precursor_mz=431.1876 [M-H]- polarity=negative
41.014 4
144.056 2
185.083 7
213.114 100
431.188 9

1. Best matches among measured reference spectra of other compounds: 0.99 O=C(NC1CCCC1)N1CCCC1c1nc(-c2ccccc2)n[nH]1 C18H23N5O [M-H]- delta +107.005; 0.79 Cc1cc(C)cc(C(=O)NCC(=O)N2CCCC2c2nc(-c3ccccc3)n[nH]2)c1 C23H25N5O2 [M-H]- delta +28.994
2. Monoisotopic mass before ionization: 432.1944
3. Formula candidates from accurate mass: C12H27ClF6N8 (-0.6 ppm), C20H28N6O3S (+1.2 ppm), C23H24F4N4 (+2.7 ppm), C12H32N8O5S2 (+2.7 ppm), C17H26F2N6O5 (+3.7 ppm); 78 CHNOPSFCl formulas within 5 ppm
4. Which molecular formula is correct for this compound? C20H28N6O3S
5. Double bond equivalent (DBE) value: 10
6. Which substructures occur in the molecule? sulfonamide; urea; benzene ring; piperidine; pyrrolidine
7. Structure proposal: CCS(=O)(=O)N1CCC(NC(=O)N2CCCC2c2nc(-c3ccccc3)n[nH]2)CC1
8. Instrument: Orbitrap ID-X
9. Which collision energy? merged NCE 20/30/60
